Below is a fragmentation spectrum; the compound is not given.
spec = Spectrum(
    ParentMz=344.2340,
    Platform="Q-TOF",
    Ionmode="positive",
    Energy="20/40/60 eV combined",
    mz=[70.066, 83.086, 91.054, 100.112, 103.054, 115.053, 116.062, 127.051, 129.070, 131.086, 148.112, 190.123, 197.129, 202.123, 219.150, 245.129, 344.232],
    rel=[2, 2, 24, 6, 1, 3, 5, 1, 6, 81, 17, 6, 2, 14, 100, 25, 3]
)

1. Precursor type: [M+H]+
2. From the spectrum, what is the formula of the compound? C20H29N3O2
3. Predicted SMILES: O=C(NCCC(=O)N1CCCC1c1ccccc1)NC1CCCCC1
